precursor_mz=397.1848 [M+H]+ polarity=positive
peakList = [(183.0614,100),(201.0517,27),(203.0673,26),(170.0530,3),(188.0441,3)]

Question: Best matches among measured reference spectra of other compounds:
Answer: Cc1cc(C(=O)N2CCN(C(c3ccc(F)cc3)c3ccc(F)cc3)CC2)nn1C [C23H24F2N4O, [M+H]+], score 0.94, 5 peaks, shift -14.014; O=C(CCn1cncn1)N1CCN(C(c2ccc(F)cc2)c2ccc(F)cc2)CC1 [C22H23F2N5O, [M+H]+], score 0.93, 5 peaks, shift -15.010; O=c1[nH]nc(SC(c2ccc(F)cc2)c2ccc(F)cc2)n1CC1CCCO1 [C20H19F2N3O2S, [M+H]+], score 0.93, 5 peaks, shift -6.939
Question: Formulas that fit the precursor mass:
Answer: C22H22F2N4O (+3.4 ppm), C17H22F6N4 (+6.7 ppm), C18H33FO4S2 (-7.3 ppm), C17H25FN6O2S (+8.0 ppm); 101 CHNOPSFCl formulas within 10 ppm
Question: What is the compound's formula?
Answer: C22H22F2N4O
Question: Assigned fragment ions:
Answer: 203.0673 C13H9F2+, 201.0517 C13H7F2+
Question: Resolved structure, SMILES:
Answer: Fc1ccc(C(c2ccc(F)cc2)N2CCN(c3nnc(C4CC4)o3)CC2)cc1
Question: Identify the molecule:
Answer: 1-[bis(4-fluorophenyl)methyl]-4-(5-cyclopropyl-1,3,4-oxadiazol-2-yl)piperazine
Question: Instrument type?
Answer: Bruker timsTOF Pro 2
Question: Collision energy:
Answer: 60 eV
Question: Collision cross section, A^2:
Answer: 203.3
